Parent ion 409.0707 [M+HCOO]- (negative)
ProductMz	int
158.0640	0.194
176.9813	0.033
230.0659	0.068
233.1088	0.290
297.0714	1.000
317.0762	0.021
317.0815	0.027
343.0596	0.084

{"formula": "C14H18F2N2O3S2", "fragments": "343.0596 C14H16FN2O3S2-, 297.0714 C13H14FN2O3S-, 158.0640 C7H12NOS-", "smiles": "CCC(C)NC(=O)C1CSCN1S(=O)(=O)c1ccc(F)cc1F", "instrument": "Bruker timsTOF Pro 2", "collision_energy": "20 eV", "ccs": "181.3"}
